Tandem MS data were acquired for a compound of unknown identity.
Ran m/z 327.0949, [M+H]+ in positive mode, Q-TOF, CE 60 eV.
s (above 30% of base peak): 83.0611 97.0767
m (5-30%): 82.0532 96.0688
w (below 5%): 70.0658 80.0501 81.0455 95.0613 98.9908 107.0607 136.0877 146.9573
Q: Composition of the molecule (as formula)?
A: C13H18N4O2S2
Q: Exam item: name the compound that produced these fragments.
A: 1-methyl-2-(1-methyl-1H-imidazol-2-yl)-4-(thiophene-2-sulfonyl)piperazine
Q: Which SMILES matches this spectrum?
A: CN1CCN(S(=O)(=O)c2cccs2)CC1c1nccn1C
